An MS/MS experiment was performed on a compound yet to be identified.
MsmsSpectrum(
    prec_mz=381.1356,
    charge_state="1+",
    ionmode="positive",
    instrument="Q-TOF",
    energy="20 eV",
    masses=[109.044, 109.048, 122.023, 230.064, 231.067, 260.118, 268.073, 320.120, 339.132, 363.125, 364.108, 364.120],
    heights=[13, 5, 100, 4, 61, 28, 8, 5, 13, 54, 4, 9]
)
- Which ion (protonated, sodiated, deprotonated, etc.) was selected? [M+H]+
- Calculate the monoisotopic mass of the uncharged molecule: 380.1285
- Annotated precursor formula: C20H18FN4O3+
- Annotated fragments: 363.125 C20H16FN4O2+, 122.023 C6H4NO2+, 109.044 C7H6F+
- What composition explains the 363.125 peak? C20H16FN4O2+
- What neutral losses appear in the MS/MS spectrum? H2O (water) to 363.125
- Any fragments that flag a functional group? 109.044 = fluorobenzyl
- What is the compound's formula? C20H17FN4O3
- how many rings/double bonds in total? 14
- Please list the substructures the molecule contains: amide; urea; benzene ring; pyridine; aryl fluoride
- Library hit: N-[3-(carbamoylamino)phenyl]-2-[(2-fluorophenyl)methoxy]pyridine-3-carboxamide
- Give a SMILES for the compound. NC(=O)Nc1cccc(NC(=O)c2cccnc2OCc2ccccc2F)c1
